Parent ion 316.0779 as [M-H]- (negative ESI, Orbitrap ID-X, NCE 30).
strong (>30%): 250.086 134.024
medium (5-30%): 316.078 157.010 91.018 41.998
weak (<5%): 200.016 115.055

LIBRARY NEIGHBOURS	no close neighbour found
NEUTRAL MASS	317.0863
CANDIDATE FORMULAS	C20H12FNO2 (-0.1 ppm), C17H13F2NO3 (-3.7 ppm), C13H9F2N7O (+4.8 ppm); 31 CHNOPSFCl formulas within 5 ppm
FORMULA	C17H13F2NO3
FRAGMENTS	250.086 C16H12NO2-, 157.010 C7H3F2O2-, 134.024 C7H4NO2-, 91.018 C6H3O-, 41.998 CNO-
DIAGNOSTIC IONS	41.998 = cyanate
GROUPS	amide; benzene ring
SMILES	c1(C(=O)NC2Cc3ccccc3C2)ccc2c(c1)OC(F)(F)O2
